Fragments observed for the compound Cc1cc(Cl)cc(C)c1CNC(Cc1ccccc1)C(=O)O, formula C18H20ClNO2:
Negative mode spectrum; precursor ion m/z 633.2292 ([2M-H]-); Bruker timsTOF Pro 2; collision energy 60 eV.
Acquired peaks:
# big peaks (over 30%)
147.045 [C9H7O2-]; 164.072 [C9H10NO2-]; 316.111 [C18H19ClNO2-]
# mid-size peaks (5 to 30%)
103.055 [C8H7-]; 132.081 [C9H10N-]; 153.048 [C9H10Cl-]; 180.060 [C10H11ClN-]; 224.048 [C11H11ClNO2-]
# small peaks (up to 5%)
91.056 [C7H7-]; 118.065 [C8H8N-]; 139.032 [C8H8Cl-]
Ion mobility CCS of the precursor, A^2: 251.9
